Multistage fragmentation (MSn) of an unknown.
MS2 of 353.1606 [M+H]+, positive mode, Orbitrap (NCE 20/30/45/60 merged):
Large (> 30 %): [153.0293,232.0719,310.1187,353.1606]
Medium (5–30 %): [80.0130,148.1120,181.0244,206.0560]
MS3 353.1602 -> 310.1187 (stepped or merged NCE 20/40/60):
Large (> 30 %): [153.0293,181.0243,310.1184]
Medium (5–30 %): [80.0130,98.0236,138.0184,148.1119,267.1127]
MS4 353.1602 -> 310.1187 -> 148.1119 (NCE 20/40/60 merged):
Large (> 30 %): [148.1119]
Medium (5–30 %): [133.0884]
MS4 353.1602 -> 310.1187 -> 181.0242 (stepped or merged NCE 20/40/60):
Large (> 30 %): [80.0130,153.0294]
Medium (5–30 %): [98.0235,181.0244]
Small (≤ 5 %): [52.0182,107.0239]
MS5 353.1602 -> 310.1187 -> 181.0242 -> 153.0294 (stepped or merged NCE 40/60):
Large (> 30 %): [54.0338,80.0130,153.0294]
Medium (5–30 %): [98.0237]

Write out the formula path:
C19H21N4O3+ -(C2H5N)-> C17H16N3O3+ -(C7H2N2O3)-> C10H14N+
Formula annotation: C19H20N4O3
Structure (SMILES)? Cc1cccc(N2CCN(C(=O)c3ccc4oc(=O)[nH]c4n3)CC2)c1C
